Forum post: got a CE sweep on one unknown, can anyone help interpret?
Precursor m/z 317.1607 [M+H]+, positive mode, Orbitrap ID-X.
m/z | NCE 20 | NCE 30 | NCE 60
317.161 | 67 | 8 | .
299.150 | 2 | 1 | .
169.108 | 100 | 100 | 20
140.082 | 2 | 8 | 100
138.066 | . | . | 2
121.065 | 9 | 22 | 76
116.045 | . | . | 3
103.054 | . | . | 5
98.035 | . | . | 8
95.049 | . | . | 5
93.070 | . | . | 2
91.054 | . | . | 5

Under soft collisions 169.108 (C7H13N4O+) leads; under hard collisions 140.082 (C6H10N3O+) leads.
FRAGMENTS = 169.108 C7H13N4O+, 140.082 C6H10N3O+, 121.065 C8H9O+
FORMULA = C16H20N4O3
SMILES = Cc1ccc(CC(=O)N2CCCC(c3n[nH]c(=O)[nH]3)C2)cc1O
